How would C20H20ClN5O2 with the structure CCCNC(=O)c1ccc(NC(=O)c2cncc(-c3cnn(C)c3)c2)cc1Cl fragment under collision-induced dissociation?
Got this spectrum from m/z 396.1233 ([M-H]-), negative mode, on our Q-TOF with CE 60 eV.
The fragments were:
strong (>30%): 158.0724 [C9H8N3-]
medium (5-30%): 116.0136 [C7H2NO-] 131.0604 142.0402 [C8H4N3-] 143.0507 [C10H7O-] 151.9899 [C7H3ClNO-] 159.0210 275.0905
weak (<5%): 81.0467 [C4H5N2-] 310.0640 311.0666 316.0817 [C17H10N5O2-]
CCS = 209.1
